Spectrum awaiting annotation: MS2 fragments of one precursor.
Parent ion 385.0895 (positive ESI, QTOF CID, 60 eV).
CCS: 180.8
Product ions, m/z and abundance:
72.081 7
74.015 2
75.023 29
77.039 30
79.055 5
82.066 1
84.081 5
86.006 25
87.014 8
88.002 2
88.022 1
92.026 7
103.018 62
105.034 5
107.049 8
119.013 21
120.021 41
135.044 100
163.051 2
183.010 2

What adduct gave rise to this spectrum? [M+H]+
Give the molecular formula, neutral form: C16H20N2O5S2
Translate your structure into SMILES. CN(C(=O)C1CSCN1S(=O)(=O)c1cccc(C(=O)OC)c1)C1CC1
